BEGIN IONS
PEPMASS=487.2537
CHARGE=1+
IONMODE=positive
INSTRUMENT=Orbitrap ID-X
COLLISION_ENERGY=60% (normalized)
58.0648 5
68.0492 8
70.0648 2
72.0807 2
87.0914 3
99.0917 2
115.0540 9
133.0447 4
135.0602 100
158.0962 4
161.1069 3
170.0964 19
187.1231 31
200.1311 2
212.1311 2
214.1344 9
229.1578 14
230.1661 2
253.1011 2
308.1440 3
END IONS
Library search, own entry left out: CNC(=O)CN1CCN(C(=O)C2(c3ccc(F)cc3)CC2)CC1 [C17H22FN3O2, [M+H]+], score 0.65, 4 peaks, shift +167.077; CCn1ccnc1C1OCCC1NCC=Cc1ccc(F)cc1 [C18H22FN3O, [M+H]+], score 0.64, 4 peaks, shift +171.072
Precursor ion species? [M+H]+
Neutral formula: C26H35FN4O2S
Main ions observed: 187.1231 C12H15N2+, 170.0964 C12H12N+, 135.0602 C9H8F+
Which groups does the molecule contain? tertiary amine, aniline nitrogen, sulfonamide, benzene ring, piperazine, pyrrolidine, aryl fluoride
Candidate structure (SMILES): CN(C)C1CN(C2CCc3cccc(F)c32)CC1c1ccc(N2CCN(S(C)(=O)=O)CC2)cc1
